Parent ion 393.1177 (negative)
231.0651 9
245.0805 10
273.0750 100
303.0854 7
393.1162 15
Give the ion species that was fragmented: [M-H]-
Neutral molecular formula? C19H22O9
Natural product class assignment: Polyketides > Chromanes
Structural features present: ketone, phenol, alcohol, benzene ring
Write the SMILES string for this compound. CC(=O)Cc1cc(=O)c2c(C)cc(O)c(C3OC(CO)C(O)C(O)C3O)c2o1
Q: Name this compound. Aloeresin B
What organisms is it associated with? Aloe vera, Aloe ferox, among others
Instrument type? Orbitrap ID-X
Energy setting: 30% (normalized)
